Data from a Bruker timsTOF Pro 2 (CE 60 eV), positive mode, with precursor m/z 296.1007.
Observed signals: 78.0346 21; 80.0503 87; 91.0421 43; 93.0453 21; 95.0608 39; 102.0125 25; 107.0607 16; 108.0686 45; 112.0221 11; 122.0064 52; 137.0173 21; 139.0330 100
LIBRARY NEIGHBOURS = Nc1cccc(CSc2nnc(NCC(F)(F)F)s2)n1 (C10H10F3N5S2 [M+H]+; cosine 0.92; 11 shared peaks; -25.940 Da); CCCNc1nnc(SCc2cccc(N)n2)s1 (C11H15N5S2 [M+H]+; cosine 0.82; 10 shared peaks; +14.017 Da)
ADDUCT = [M+H]+
FORMULA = C12H17N5S2
RDBE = 7
SMILES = CC(C)CNc1nnc(SCc2cccc(N)n2)s1
